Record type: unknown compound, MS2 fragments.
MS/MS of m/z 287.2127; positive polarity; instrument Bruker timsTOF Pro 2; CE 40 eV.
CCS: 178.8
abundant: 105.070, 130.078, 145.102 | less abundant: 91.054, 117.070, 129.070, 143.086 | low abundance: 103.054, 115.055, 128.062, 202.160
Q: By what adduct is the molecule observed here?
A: [M+H]+
Q: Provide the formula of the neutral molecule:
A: C18H26N2O
Q: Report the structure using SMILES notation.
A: Cc1ccccc1C1CC(N(C(=O)C(C)CN)C2CC2)C1
